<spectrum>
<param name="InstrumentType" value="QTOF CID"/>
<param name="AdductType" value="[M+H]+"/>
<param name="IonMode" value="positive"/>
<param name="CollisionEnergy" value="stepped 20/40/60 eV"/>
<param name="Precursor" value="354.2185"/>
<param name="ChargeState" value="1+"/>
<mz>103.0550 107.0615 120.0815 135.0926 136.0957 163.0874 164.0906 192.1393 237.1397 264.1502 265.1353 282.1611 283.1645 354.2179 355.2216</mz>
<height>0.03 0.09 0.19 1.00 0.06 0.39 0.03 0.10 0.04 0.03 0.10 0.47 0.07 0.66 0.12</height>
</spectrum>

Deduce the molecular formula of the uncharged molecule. C21H27N3O2. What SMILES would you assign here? CC1(C)COC(c2ccccc2)CN1C(=O)Cc1n[nH]c2c1CCCC2.
